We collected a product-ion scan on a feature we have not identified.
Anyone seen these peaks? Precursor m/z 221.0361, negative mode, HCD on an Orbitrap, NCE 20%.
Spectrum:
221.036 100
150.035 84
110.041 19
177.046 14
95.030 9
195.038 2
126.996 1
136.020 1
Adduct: [M-H]-
Formula: C10H7FN2O3
Smiles: O=C(O)c1nn(-c2ccc(F)cc2)cc1O
Name: 1-(4-fluorophenyl)-4-hydroxy-1H-pyrazole-3-carboxylic acid
